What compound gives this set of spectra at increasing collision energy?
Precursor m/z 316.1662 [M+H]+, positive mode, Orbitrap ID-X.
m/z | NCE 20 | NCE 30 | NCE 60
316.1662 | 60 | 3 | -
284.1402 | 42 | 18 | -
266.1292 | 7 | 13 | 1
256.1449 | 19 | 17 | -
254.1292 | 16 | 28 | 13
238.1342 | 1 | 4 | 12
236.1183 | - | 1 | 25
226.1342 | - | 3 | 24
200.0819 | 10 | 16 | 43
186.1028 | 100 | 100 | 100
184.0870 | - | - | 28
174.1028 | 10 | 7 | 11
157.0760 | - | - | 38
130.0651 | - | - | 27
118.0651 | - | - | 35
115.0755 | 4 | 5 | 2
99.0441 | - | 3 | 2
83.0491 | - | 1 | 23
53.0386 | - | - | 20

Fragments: 284.1402 C16H18N3O2+, 266.1292 C16H16N3O+, 256.1449 C15H18N3O+, 254.1292 C15H16N3O+, 238.1342 C15H16N3+, 236.1183 C15H14N3+, 226.1342 C14H16N3+, 200.0819 C11H10N3O+
Formula: C17H21N3O3
Smiles: C1COCCC1(OC)C(=O)Nc1cc(C)n(-c2ccccc2)n1
